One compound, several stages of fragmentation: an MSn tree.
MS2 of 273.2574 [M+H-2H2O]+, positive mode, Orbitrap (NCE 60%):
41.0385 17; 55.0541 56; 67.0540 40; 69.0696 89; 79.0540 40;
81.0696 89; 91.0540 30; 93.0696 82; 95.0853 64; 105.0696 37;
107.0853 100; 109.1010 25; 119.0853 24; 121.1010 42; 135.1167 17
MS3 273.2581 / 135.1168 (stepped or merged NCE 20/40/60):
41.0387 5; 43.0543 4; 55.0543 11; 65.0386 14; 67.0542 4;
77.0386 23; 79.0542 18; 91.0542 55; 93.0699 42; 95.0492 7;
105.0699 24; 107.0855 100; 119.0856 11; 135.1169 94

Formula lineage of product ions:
C20H33+, minus C10H18 gives C10H15+
Candidate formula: C20H36O2. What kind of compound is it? Lipids and lipid-like molecules > Prenol lipids > Diterpenoids. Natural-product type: Terpenoids > Diterpenoids > Labdane diterpenoids. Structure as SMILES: C=CC(C)(O)CCC1C(C)(O)CCC2C(C)(C)CCCC21C. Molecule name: Sclareol. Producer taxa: Salvia sclarea, Cistus creticus, Jungermannia infusca, Vitex agnus-castus, among others.
